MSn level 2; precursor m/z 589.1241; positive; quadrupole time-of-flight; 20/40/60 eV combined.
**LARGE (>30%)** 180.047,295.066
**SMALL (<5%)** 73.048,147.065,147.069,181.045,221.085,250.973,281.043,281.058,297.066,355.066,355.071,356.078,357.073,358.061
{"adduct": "[2M+H]+", "neutral_mass": "294.0587", "precursor_ion": "C24H23F2N8O4S2+", "fragments": "295.066 C12H12FN4O2S+", "formula": "C12H11FN4O2S", "rdbe": "9", "groups": "amide, benzene ring, aryl fluoride", "smiles": "c1(NC(C)=O)ccc(F)c(C(=O)Nc2nnc(C)s2)c1"}
